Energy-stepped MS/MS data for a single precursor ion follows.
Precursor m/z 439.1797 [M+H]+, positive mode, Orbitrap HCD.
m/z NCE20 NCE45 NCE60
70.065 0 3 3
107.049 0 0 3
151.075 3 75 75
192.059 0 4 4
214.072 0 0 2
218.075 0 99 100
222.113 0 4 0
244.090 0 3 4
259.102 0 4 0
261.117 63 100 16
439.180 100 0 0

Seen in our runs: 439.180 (C23H27N4O3S+) tops the low-energy scan, 218.075 (C11H12N3S+) tops the high-energy scan.
Formula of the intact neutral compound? C23H26N4O3S
Proposed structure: COc1ccc(CC(=O)N2CCN(c3ccc(-c4nc(C)cs4)cn3)CC2)cc1OC
Which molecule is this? 2-(3,4-DIMETHOXYPHENYL)-1-{4-[5-(4-METHYL-1,3-THIAZOL-2-YL)PYRIDIN-2-YL]PIPERAZIN-1-YL}ETHAN-1-ONE
